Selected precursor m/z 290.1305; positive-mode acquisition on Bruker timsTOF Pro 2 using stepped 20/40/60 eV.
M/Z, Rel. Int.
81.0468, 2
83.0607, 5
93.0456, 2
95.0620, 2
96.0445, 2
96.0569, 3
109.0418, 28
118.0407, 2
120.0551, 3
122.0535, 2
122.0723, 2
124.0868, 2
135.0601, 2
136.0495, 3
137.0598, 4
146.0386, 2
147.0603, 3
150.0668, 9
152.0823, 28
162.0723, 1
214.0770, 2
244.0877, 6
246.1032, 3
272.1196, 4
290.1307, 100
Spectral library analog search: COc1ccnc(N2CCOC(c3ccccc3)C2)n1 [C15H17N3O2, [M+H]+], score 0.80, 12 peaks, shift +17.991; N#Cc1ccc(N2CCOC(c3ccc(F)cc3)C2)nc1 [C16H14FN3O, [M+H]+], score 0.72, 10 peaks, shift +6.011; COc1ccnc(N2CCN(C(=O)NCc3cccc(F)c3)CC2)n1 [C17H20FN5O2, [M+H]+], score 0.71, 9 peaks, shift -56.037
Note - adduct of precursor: [M+H]+
Which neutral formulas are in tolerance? C8H16FN9S (-0.4 ppm), C15H16FN3O2 (+2.0 ppm), C9H18F3N3O4 (-5.9 ppm); 25 CHNOPSFCl formulas within 10 ppm
Chemical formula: C15H16FN3O2
Assign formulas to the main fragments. 244.0877 C13H11FN3O+; 152.0823 C7H10N3O+; 83.0607 C4H7N2+
Canonical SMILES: O(C)c1ccnc(N2CCOC(c3ccc(F)cc3)C2)n1
What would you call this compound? 2-(4-fluorophenyl)-4-(4-methoxypyrimidin-2-yl)morpholine
